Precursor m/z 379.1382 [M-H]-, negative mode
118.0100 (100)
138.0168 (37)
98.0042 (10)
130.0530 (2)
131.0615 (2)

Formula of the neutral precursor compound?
C21H18F2N4O
Fragment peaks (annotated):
138.0168 C7H2F2N-; 118.0100 C7HFN-; 98.0042 C7N-
What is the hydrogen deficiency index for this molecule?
14
Enter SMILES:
c1(C(=O)N2CCC(Cc3nc4ccccc4[nH]3)CC2)c(F)cc(C#N)cc1F
Instrument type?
Bruker timsTOF Pro 2
CE:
60 eV
Collision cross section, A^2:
195.4
